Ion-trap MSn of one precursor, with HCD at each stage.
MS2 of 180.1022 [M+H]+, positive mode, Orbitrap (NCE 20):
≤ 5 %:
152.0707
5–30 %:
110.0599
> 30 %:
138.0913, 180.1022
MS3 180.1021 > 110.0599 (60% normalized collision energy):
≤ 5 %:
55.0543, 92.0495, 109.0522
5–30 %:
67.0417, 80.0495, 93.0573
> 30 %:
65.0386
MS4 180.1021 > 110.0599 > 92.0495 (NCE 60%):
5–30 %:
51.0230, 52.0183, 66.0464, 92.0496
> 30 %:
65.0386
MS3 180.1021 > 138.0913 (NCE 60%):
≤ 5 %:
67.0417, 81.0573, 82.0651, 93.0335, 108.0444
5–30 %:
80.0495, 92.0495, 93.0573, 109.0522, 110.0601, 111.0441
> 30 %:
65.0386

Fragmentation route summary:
C10H14NO2+ -(C4H6O)-> C6H8NO+ -(H2O)-> C6H6N+
C10H14NO2+ -(C2H2O)-> C8H12NO+
formula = C10H13NO2
class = Benzene and substituted derivatives / Anilides
name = phenacetin
smiles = CCOc1ccc(NC(C)=O)cc1
